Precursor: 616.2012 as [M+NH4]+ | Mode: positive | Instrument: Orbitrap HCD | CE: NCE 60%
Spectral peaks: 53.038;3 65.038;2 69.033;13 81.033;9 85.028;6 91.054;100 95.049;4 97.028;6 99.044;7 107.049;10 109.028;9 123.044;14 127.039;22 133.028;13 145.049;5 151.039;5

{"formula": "C30H30O13", "smiles": "c1ccccc1CC(=O)OC1C(OC(=O)CC2(O)C=CC(=O)C=C2)OC(COC(=O)CC2(O)C=CC(=O)C=C2)C(O)C1O", "name": "Jacaglabroside b", "reported_from": "Jacaranda glabra"}
